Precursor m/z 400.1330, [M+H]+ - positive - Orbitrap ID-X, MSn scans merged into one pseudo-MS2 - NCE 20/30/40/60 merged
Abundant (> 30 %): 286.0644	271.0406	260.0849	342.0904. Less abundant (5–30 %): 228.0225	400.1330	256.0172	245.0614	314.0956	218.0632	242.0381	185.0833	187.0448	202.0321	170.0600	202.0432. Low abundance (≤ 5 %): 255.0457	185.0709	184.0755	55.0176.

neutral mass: 399.1253
precursor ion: C20H22N3O4S+
fragments: 342.0904 C17H16N3O3S+; 314.0956 C16H16N3O2S+; 286.0644 C14H12N3O2S+; 260.0849 C13H14N3OS+; 242.0381 C12H8N3OS+; 55.0176 C3H3O+
formula: C20H21N3O4S
rdbe: 12
groups: lactone, amide, methoxy, benzene ring, indole, thiazole
smiles: COc1ccc2[nH]c(C)c(-c3csc(NC(=O)C4CC(=O)OC4(C)C)n3)c2c1
